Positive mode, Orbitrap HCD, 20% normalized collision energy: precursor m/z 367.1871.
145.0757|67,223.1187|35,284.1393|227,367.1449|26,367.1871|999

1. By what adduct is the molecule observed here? [M+H]+
2. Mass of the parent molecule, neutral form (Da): 366.1804
3. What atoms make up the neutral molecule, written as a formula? C19H22N6O2
4. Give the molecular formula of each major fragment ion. 284.1393 C16H18N3O2+; 223.1187 C10H15N4O2+; 145.0757 C9H9N2+
5. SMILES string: Cn1ncnc1C(=O)NC1CC(Cn2ccnc2-c2ccccc2)CC1O
